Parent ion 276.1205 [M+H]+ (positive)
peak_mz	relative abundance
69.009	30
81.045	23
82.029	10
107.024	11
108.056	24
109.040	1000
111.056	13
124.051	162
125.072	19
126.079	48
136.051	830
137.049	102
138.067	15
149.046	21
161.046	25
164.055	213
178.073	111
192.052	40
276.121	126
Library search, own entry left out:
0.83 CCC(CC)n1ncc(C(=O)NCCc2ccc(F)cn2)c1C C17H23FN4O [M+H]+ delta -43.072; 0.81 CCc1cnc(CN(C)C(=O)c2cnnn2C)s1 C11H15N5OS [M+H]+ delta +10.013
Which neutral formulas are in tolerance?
C11H13N7O2 (+0.5 ppm), C6H16F3N7S (-2.8 ppm), C10H17N3O6 (+5.4 ppm), C9H12F3N7 (+9.4 ppm); 22 CHNOPSFCl formulas within 10 ppm
Deduce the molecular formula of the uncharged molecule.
C11H13N7O2
Precursor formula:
C11H14N7O2+
Fragment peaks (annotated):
164.055 C6H6N5O+; 109.040 C5H5N2O+
What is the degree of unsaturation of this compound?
9
2D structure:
o1nc(C(C)C)nc1Cn1nnc2c(cnn2C)c1=O
Instrument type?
Bruker timsTOF Pro 2
Collision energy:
20 eV
CCS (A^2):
160.9
